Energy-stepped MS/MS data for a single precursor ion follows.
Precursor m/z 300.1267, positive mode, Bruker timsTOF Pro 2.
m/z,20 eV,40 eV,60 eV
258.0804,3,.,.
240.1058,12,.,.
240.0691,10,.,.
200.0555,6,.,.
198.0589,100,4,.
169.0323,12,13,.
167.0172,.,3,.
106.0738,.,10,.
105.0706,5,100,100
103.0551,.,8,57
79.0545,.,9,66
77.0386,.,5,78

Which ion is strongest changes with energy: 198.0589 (C9H12NO2S+) at the low end, 105.0706 (C8H9+) at the high end.
Question: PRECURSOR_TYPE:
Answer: [M+H]+
Question: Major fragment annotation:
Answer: 240.1058 C12H18NO2S+, 240.0691 C11H14NO3S+, 198.0589 C9H12NO2S+, 169.0323 C8H9O2S+, 105.0706 C8H9+, 103.0551 C8H7+, 79.0545 C6H7+, 77.0386 C6H5+
Question: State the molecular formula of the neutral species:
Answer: C14H21NO4S
Question: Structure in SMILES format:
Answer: c1(CC)ccccc1S(=O)(=O)N(CCC(=O)O)C(C)C
